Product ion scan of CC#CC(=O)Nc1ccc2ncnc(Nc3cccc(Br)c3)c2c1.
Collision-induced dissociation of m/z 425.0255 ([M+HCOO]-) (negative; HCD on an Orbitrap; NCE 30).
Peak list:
379.0189 100
338.9874 88
313.0079 53
